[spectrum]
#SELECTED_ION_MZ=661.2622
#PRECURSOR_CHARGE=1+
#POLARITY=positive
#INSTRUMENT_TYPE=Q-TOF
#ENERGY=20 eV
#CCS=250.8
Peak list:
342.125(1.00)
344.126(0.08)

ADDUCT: [2M+Na]+
FORMULA: C16H21N3O2S
RDBE: 8
